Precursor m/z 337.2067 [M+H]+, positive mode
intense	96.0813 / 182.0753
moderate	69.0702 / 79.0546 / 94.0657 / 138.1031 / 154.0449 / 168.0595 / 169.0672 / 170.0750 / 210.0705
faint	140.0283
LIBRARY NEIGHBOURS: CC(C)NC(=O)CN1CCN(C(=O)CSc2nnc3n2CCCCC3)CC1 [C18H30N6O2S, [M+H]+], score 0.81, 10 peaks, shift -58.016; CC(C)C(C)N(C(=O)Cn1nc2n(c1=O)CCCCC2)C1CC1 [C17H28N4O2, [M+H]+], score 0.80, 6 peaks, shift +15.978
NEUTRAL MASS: 336.1984
FORMULA: C17H28N4OS
FRAGMENTS: 210.0705 C9H12N3OS+; 182.0753 C8H12N3S+; 170.0750 C7H12N3S+; 169.0672 C9H13OS+; 168.0595 C7H10N3S+; 154.0449 C6H8N3S+; 96.0813 C6H10N+; 69.0702 C5H9+
SMILES: O=C(CSc1nnc2n1CCCCC2)NC1CCCCCCC1
INSTRUMENT: Bruker timsTOF Pro 2
COLLISION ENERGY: 60 eV
CCS: 190.7
